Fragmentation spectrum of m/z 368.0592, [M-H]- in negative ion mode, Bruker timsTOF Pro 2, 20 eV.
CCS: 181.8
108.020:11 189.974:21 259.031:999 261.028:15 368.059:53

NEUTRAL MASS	369.0662
CANDIDATE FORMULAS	C14H16ClN5O3S (+0.6 ppm), C14H13ClF5N3O (-0.7 ppm), C11H16F5NO5S (-1.2 ppm), C11H14ClF6N3O2 (-3.8 ppm), C15H6F3N9 (-9.1 ppm); 139 CHNOPSFCl formulas within 10 ppm
FORMULA	C14H16ClN5O3S
SMILES	O=C(Nc1cn[nH]c1)N1CCN(S(=O)(=O)c2ccccc2Cl)CC1
